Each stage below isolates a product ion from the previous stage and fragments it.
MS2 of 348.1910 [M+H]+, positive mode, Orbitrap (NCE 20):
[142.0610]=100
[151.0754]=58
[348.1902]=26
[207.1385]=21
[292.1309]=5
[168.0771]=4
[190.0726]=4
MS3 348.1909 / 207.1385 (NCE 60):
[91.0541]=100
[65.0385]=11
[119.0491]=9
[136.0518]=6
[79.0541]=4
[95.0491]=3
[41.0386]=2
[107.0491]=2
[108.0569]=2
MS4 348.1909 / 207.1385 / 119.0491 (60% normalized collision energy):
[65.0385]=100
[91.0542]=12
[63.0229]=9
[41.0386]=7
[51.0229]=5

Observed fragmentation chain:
C18H26N3O4+, minus C5H7N3O2 gives C13H19O2+, minus C5H12O gives C8H7O+
Q: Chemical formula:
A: C18H25N3O4
Q: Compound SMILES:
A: CCCCOc1ccc(C(C)NC(=O)c2cc(=O)[nH]n2C)cc1OC
